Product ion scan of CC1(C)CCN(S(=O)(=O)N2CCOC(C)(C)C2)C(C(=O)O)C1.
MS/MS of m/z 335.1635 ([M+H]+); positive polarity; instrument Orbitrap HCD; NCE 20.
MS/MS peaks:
Tall (over 30%) | 114.091 [C6H12NO+] 158.117 [C8H16NO2+]
Medium (5 to 30%) | 112.112 [C7H14N+] 115.099 [C6H13NO+] 116.107 [C6H14NO+] 166.159 178.053 [C6H12NO3S+] 217.101 [C9H17N2O2S+] 263.106 [C10H19N2O4S+] 271.202 289.158 [C13H25N2O3S+] 335.163 [C14H27N2O5S+]
